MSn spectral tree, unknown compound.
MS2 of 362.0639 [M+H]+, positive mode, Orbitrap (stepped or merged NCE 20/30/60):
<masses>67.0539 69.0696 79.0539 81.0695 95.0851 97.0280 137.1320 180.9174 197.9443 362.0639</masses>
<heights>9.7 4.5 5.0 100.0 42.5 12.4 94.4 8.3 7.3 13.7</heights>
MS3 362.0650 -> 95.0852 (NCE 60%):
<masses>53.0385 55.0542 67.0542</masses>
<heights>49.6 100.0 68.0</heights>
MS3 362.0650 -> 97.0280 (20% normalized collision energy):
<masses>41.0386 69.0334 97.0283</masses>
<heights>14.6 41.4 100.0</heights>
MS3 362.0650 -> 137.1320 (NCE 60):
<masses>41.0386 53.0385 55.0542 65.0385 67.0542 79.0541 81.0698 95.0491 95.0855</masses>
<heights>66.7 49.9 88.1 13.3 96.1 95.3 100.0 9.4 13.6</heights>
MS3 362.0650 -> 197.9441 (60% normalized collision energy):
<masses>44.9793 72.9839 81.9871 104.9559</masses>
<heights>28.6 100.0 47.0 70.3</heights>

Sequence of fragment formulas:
C15H21ClNO3S2+ -(C8H10ClNO3S2)-> C7H11+
C15H21ClNO3S2+ -(C5H4ClNO3S2)-> C10H17+
C15H21ClNO3S2+ -(C11H16O)-> C4H5ClNO2S2+
Formula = C15H20ClNO3S2
Smiles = O=C(NS(=O)(=O)c1sccc1Cl)C1CCC2CCCCC2C1
